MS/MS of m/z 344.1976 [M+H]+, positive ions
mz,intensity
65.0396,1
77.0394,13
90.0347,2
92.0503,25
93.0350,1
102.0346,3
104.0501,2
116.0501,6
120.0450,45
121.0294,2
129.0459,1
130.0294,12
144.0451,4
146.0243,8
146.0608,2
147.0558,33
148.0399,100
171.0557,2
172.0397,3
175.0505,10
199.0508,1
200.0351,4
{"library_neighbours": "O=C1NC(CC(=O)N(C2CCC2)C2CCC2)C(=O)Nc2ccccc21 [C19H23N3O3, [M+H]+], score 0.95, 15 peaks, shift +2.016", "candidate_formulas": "C19H25N3O3 (+2.1 ppm), C16H29ClF3NO (+3.9 ppm), C13H26N7O2P (+5.1 ppm), C16H29N3O3S (-7.7 ppm); 40 CHNOPSFCl formulas within 10 ppm", "formula": "C19H25N3O3", "precursor_ion": "C19H26N3O3+", "fragments": "175.0505 C9H7N2O2+; 148.0399 C8H6NO2+; 147.0558 C8H7N2O+; 146.0243 C8H4NO2+; 130.0294 C8H4NO+; 120.0450 C7H6NO+; 92.0503 C6H6N+; 77.0394 C6H5+", "smiles": "CCC(CC)N(C(=O)CC1NC(=O)c2ccccc2NC1=O)C1CC1", "instrument": "Bruker timsTOF Pro 2", "collision_energy": "60 eV", "ccs": "182.6"}
